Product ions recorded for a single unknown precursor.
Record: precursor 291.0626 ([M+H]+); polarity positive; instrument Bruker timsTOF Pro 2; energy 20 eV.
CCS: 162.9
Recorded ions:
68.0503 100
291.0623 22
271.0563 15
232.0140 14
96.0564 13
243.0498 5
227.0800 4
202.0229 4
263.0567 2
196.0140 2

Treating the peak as [M+H]+ leaves a neutral of 291.0626 - 1.0073 = 290.0553 Da.
63 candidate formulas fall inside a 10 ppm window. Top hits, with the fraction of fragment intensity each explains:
C7H11F4N4O2P -0.9 ppm, 95%
C10H11FN2O7 +1.0 ppm, 89%
C11H10ClF3N4 +2.5 ppm, 100%
C9H6F4N6O +4.8 ppm, 97%
Top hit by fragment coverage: C11H10ClF3N4 [+2.5 ppm, RDBE 7]
Identify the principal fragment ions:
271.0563 C11H10ClF2N4+, loss of hydrogen fluoride (FH)
96.0564 C4H6N3+, loss of C7H5ClF3N
Cleavage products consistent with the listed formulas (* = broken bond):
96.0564 *Cc1cn(C)nn1
This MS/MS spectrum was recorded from Cn1cc(CNc2ccc(Cl)c(C(F)(F)F)c2)nn1, which has the formula C11H10ClF3N4.
